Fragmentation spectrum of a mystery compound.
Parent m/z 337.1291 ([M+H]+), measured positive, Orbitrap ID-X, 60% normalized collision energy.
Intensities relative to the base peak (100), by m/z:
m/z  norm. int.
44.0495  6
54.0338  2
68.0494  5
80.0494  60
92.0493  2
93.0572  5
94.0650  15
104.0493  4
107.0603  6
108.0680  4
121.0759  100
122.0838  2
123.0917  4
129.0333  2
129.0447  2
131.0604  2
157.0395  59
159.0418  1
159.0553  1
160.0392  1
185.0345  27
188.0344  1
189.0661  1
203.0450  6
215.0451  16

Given [M+H]+, one obtains M = 337.1291 - 1.0073 = 336.1218 Da.
35 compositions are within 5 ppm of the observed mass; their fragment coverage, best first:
C18H16N4O3 -1.2 ppm, 100%
C15H17FN4O4 -4.6 ppm, 100%
C12H17N8O2P +1.8 ppm, 93%
C11H13FN10O2 +3.3 ppm, 93%
C13H17ClN8O +1.3 ppm, 92%
Fragment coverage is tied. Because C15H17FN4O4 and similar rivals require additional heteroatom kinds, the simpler C18H16N4O3 is chosen (-1.2 ppm; RDBE 13).
With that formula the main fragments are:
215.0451 C11H7N2O3+, loss of C7H10N2
203.0450 C10H7N2O3+, loss of C8H10N2
185.0345 C10H5N2O2+, loss of C8H12N2O
157.0395 C9H5N2O+, loss of C9H12N2O2
121.0759 C7H9N2+, loss of C11H8N2O3
94.0650 C6H8N+, loss of C12H9N3O3
80.0494 C5H6N+, loss of C13H11N3O3
Fragment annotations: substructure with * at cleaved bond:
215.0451 *C(=O)c1cn[nH]c1-c1ccc2c(c1)OCO2
185.0345 *c1cn[nH]c1-c1ccc2c(c1)OCO2
121.0759 *N(C)Cc1ccncc1
94.0650 *Cc1ccncc1
This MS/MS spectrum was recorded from CN(Cc1ccncc1)C(=O)c1cn[nH]c1-c1ccc2c(c1)OCO2, which has the formula C18H16N4O3.
